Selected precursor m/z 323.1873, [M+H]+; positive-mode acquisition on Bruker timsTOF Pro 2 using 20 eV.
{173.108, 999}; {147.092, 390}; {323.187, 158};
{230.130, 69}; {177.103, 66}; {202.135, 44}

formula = C19H22N4O
fragments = 230.130 C13H16N3O+, 202.135 C12H16N3+, 177.103 C10H13N2O+, 173.108 C11H13N2+, 147.092 C9H11N2+
smiles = CCn1c(C(C)NCC(=O)Nc2ccccc2)nc2ccccc21
name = 2-{[1-(1-ethyl-1H-1,3-benzodiazol-2-yl)ethyl]amino}-N-phenylacetamide
